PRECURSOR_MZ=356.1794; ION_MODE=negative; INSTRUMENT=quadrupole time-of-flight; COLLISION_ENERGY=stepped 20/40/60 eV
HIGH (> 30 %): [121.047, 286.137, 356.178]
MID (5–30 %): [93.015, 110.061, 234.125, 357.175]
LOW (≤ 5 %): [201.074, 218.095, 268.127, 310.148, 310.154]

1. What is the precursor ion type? [M-H]-
2. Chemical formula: C17H25F2N3O3
3. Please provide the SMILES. CCn1ccnc1C(NC(=O)C(F)(F)C1(O)CCC1)C1CCOCC1
